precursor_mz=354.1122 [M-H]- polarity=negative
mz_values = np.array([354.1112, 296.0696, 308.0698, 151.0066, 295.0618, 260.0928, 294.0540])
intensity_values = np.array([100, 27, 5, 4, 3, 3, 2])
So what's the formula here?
C18H18ClN5O
MS2 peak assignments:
308.0698 C16H11ClN5-, 296.0696 C15H11ClN5-
Q: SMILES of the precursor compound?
OCCCNc1cc(-c2ccnc(Nc3cccc(Cl)c3)n2)ccn1
MS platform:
Orbitrap ID-X, MSn scans merged into one pseudo-MS2
Energy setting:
stepped or merged NCE 20/40/45/60
